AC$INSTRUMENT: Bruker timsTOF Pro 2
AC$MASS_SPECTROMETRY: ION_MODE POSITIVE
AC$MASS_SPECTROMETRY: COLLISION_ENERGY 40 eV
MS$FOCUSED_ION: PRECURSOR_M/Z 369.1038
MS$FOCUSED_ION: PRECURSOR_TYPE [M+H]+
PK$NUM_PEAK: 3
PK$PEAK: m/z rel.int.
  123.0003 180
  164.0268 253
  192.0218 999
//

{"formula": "C17H21ClN2O3S", "name": "3-chloro-N-(1,1-dioxo-1lambda6-thiolan-3-yl)-1-methyl-N-propyl-1H-indole-2-carboxamide", "smiles": "CCCN(C(=O)c1c(Cl)c2ccccc2n1C)C1CCS(=O)(=O)C1"}
